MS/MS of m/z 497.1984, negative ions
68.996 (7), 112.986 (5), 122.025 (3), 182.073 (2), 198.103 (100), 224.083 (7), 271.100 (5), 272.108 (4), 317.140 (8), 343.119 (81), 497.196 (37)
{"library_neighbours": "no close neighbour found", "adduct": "[M-H]-", "neutral_mass": "498.2056", "candidate_formulas": "C32H26N4O2 (+0.2 ppm), C13H33ClF2N10O4S (-1.4 ppm), C22H35N4O5PS (-1.8 ppm), C17H34ClF3N4O7 (-2.3 ppm), C18H37F3N2O6S2 (+2.3 ppm); 157 CHNOPSFCl formulas within 5 ppm", "formula": "C32H26N4O2", "precursor_ion": "C32H25N4O2-", "class": "Anilides", "name": "Conivaptan", "smiles": "Cc1nc2c([nH]1)CCN(C(=O)c1ccc(NC(=O)c3ccccc3-c3ccccc3)cc1)c1ccccc1-2", "instrument": "Orbitrap ID-X", "collision_energy": "NCE 45%"}
